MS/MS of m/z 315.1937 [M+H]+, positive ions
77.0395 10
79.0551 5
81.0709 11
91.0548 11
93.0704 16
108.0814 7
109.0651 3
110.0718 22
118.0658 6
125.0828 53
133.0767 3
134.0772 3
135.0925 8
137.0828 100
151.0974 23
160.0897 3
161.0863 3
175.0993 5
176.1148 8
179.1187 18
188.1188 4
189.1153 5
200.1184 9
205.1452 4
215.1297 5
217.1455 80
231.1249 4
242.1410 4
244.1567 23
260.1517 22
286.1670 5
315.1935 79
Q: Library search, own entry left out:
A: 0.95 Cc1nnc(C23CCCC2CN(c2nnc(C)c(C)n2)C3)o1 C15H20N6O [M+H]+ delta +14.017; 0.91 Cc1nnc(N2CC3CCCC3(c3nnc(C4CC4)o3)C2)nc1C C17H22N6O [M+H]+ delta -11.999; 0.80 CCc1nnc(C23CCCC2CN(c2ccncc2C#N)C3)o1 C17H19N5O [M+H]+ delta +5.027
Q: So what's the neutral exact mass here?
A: 314.1855
Q: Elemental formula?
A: C16H22N6O
Q: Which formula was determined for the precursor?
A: C16H23N6O+
Q: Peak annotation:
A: 217.1455 C12H17N4+; 137.0828 C6H9N4+; 125.0828 C5H9N4+
Q: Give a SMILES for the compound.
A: CCc1nnc(C23CCCC2CN(c2nnc(C)c(C)n2)C3)o1
Q: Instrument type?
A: Bruker timsTOF Pro 2
Q: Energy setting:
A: 40 eV
Q: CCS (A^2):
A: 175.9
